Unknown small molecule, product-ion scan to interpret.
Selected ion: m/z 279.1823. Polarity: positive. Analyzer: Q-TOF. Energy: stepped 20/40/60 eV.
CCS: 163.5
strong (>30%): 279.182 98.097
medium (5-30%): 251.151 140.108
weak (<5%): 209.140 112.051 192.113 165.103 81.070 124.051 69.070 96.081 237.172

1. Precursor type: [M+H]+
2. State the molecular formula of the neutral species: C14H22N4O2
3. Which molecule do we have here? 1-(4-{[(6-ethoxypyrimidin-4-yl)amino]methyl}piperidin-1-yl)ethan-1-one
4. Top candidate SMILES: CCOc1cc(NCC2CCN(C(C)=O)CC2)ncn1
